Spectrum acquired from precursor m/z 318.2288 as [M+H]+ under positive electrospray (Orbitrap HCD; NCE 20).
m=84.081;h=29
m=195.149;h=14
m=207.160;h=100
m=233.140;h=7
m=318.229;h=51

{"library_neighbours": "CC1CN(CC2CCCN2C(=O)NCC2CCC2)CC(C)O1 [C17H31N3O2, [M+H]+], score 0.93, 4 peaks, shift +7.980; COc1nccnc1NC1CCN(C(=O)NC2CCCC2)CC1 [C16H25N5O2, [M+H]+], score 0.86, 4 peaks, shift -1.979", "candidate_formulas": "C17H27N5O (-0.1 ppm), C17H35NS2 (+1.4 ppm), C14H28FN5O2 (-3.7 ppm), C12H27F4N5 (+4.0 ppm), C16H31NO5 (+4.1 ppm)", "formula": "C17H27N5O", "smiles": "C(=O)(NC1CCCC1)N1CCCC(N(C)c2ncc(C)cn2)C1"}
